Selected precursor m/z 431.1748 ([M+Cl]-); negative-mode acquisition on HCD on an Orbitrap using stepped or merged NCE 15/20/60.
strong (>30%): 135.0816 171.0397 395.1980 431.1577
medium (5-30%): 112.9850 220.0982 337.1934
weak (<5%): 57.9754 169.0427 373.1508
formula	C23H28N2O4
fragments	395.1980 C23H27N2O4-, 337.1934 C21H25N2O2-, 135.0816 C9H11O-
smiles	CC(C)c1ccccc1OCC(=O)Nc1ccc(C(=O)NCC2CCCO2)cc1
name	4-{[(2-isopropylphenoxy)acetyl]amino}-N-(tetrahydro-2-furanylmethyl)benzamide
